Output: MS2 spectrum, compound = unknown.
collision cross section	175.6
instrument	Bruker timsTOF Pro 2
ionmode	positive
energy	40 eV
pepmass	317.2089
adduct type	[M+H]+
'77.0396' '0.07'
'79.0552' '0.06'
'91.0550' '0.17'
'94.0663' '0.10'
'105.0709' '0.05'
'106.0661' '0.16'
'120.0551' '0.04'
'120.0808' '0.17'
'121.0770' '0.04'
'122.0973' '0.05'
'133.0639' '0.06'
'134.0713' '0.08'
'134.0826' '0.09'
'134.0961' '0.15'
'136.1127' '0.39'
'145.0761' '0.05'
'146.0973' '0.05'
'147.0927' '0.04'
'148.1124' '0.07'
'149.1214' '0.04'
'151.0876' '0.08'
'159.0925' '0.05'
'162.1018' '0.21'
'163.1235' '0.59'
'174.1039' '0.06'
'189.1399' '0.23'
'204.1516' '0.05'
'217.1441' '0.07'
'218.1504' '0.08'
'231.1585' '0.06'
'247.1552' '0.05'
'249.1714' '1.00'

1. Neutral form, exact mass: 316.2012
2. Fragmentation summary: 249.1714 C13H21N4O+, 163.1235 C10H15N2+, 136.1127 C9H14N+
3. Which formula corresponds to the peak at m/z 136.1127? C9H14N+
4. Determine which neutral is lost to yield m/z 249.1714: C3H4N2
5. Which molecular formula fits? C16H24N6O
6. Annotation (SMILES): COCc1n[nH]c(C2CN(CCn3cccn3)CC2C2CC2)n1
